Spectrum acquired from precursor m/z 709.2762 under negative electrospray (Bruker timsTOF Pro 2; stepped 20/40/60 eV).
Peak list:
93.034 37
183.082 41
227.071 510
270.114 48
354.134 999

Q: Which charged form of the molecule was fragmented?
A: [2M-H]-
Q: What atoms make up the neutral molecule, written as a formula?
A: C20H21NO5
Q: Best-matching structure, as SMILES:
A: O=C(O)CC1CN(C(=O)c2ccc(COc3ccccc3)cc2)CCO1
